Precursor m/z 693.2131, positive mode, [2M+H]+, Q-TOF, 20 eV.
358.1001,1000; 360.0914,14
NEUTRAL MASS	346.1041
FORMULA	C17H13F3N4O
